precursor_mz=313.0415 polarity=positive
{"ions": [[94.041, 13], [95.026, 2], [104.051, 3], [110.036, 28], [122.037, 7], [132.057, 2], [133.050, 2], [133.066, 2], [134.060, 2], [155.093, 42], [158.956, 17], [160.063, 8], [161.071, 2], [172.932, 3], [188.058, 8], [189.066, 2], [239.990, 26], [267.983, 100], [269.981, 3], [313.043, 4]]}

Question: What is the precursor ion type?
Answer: [M+H]+
Question: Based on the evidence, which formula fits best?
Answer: C10H13BrN6O
Question: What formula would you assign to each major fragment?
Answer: 267.983 C8H7BrN5O+; 155.093 C6H11N4O+; 110.036 C4H4N3O+
Question: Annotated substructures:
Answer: amide, pyrazole, aryl bromide
Question: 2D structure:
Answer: CN(C)C(=O)c1cn[nH]c1NCc1[nH]ncc1Br
Question: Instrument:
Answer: Bruker timsTOF Pro 2
Question: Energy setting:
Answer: 20/40/60 eV combined
Question: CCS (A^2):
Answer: 161.4
